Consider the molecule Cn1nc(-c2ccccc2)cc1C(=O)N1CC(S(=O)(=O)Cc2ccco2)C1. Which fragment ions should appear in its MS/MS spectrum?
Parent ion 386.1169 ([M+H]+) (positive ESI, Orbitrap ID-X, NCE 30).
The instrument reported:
strong (>30%): 226.0976 [C13H12N3O+] 386.1164 [C19H20N3O4S+]
medium (5-30%): 81.0333 [C5H5O+] 158.0838 [C10H10N2+] 172.0991 183.0919 186.0778 186.1152 213.1255 [C13H15N3+] 241.1210 322.1555
